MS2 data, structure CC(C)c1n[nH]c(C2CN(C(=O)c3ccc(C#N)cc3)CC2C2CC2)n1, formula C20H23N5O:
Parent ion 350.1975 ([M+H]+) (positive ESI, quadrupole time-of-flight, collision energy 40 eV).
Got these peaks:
102.0345;23 112.0876;3 130.0294;100 138.1036;3 150.1034;4 176.1191;2 189.1259;2 191.1314;4 192.1503;12 204.1503;8 219.1606;2
CCS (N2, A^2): 191.2
